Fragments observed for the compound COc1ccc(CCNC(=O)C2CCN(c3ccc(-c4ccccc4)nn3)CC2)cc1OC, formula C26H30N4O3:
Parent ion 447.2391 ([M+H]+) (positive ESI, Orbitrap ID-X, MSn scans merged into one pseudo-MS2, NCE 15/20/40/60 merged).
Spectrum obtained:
150.067	3 C9H10O2+
157.076	6 C10H9N2+
165.091	7 C10H13O2+
184.087	51 C11H10N3+
210.103	10 C13H12N3+
238.134	35 C15H16N3+
266.129	16 C16H16N3O+
447.238	100 C26H31N4O3+
